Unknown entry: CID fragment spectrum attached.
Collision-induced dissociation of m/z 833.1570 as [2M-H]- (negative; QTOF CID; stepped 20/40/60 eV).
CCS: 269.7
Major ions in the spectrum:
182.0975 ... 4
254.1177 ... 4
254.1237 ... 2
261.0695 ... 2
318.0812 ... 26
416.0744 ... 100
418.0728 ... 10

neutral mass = 417.0817
precursor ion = C38H37N6O8S4-
fragments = 416.0744 C19H18N3O4S2-
formula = C19H19N3O4S2
rdbe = 12
groups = amide; sulfonamide; benzene ring; thiazole
smiles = Cc1cccc(OC(C)C(=O)Nc2ccc(S(=O)(=O)Nc3nccs3)cc2)c1
name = 2-(3-methylphenoxy)-N-{4-[(1,3-thiazol-2-yl)sulfamoyl]phenyl}propanamide
